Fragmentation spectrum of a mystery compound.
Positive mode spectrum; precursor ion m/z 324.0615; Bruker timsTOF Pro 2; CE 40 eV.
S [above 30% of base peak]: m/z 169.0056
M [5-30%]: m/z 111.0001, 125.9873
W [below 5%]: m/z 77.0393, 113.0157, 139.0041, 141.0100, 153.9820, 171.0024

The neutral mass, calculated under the [M+H]+ assumption, is 324.0615 - 1.0073 = 323.0542 Da.
83 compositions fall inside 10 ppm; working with C13H13ClF3NO3 (+1.9 ppm; RDBE 6).
Taking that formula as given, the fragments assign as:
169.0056 C8H6ClO2+, loss of C5H8F3NO
153.9820 C7H3ClO2+, loss of C6H11F3NO
125.9873 C6H3ClO+, loss of C7H11F3NO2
111.0001 C6H4Cl+, loss of C7H10F3NO3
Suggested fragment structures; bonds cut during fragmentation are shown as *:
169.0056 *C(=O)c1cc(Cl)ccc1OC
153.9820 *Oc1ccc(Cl)cc1C(*)=O
125.9873 *Oc1ccc(Cl)cc1*
111.0001 *c1ccc(Cl)cc1*
Confirmed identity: 1-(5-chloro-2-methoxybenzoyl)-3-(trifluoromethyl)pyrrolidin-3-ol, C13H13ClF3NO3, COc1ccc(Cl)cc1C(=O)N1CCC(O)(C(F)(F)F)C1
